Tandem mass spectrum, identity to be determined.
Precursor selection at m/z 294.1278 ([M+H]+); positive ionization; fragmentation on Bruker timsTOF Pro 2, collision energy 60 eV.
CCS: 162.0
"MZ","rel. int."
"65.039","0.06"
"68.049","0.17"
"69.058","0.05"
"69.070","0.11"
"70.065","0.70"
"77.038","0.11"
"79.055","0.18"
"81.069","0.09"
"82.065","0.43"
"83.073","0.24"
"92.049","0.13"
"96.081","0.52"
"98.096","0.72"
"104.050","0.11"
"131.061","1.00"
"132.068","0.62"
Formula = C14H19N3O2S
Smiles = Cc1nc2ccccc2n1S(=O)(=O)N1CCCCCC1
